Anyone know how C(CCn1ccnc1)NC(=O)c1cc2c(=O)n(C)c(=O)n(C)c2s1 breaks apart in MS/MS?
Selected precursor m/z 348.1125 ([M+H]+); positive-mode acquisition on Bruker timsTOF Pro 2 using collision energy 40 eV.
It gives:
138.0009 <2%>
165.9960 <14%> <C7H4NO2S+>
223.0177 <100%> <C9H7N2O3S+>
225.0157 <6%>
280.0756 <11%> <C12H14N3O3S+>
CCS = 188.1
